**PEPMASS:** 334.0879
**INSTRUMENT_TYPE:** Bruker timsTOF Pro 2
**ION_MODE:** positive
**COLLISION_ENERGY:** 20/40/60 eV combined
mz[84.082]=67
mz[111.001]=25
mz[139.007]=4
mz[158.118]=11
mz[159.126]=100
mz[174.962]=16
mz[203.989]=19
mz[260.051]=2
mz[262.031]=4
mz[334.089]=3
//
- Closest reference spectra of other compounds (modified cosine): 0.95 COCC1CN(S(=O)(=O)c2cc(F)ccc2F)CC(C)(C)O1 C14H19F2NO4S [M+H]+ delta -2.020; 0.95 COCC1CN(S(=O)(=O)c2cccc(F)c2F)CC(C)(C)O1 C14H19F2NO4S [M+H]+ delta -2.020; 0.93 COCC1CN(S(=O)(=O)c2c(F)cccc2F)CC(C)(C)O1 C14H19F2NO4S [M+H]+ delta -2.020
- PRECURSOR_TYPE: [M+H]+
- Mass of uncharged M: 333.0802
- What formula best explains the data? C14H20ClNO4S
- Which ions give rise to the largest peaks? 262.031 C10H13ClNO3S+; 203.989 C7H7ClNO2S+; 174.962 C6H4ClO2S+; 159.126 C8H17NO2+; 158.118 C8H16NO2+; 111.001 C6H4Cl+; 84.082 C5H10N+
- Structure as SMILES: COCC1CN(S(=O)(=O)c2ccccc2Cl)CC(C)(C)O1
